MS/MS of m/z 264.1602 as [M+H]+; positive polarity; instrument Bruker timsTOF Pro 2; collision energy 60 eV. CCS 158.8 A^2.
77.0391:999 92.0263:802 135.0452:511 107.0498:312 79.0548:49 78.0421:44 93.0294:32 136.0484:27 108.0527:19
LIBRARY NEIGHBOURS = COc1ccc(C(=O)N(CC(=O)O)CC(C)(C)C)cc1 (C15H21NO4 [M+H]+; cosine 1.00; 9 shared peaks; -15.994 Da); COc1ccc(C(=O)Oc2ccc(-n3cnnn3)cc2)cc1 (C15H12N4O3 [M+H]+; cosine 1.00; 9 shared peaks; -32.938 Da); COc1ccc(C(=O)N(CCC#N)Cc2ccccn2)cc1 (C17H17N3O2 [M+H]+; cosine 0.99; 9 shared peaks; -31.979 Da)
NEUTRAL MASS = 263.1521
CANDIDATE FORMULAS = C12H22FNO4 (-1.4 ppm), C15H21NO3 (+3.0 ppm), C10H22ClN5O (+6.2 ppm); 9 CHNOPSFCl formulas within 10 ppm
FORMULA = C15H21NO3
FRAGMENTS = 135.0452 C8H7O2+; 92.0263 C6H4O+; 77.0391 C6H5+
SMILES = COc1ccc(C(=O)N2CCCC(C)C2CO)cc1
NAME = [1-(4-methoxybenzoyl)-3-methylpiperidin-2-yl]methanol
